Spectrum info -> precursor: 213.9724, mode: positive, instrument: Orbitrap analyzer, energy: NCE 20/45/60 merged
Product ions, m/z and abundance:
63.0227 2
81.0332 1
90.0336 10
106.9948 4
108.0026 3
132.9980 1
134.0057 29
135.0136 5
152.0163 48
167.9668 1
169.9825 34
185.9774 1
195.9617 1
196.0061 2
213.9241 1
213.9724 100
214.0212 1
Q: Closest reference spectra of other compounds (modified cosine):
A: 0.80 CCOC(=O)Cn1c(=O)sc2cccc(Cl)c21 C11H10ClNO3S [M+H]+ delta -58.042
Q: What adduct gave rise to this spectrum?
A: [M+H]+
Q: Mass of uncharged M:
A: 212.9651
Q: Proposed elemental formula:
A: C8H4ClNO2S
Q: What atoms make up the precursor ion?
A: C8H5ClNO2S+
Q: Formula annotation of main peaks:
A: 169.9825 C7H5ClNS+; 135.0136 C7H5NS+; 134.0057 C7H4NS+
Q: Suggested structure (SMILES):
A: C(=O)(O)c1cc2c(Cl)cncc2s1
